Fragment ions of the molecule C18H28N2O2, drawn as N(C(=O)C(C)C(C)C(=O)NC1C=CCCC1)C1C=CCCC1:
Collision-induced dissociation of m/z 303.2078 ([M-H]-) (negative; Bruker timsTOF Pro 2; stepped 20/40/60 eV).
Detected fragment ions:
{125.071=7 126.056=15 191.095=2 205.135=6 206.119=74 223.146=16 303.209=100}
